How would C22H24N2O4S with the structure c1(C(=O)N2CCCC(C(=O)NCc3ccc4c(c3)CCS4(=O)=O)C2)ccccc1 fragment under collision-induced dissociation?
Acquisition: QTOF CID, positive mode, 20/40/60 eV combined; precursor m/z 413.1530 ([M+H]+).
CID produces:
77.0391 26 C6H5+
105.0339 100 C7H5O+
163.0219 3 C9H7OS+
181.0320 4 C9H9O2S+
188.1075 9 C12H14NO+
216.1026 22 C13H14NO2+
291.1163 9 C15H19N2O2S+
413.1533 67 C22H25N2O4S+
CCS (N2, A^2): 185.0
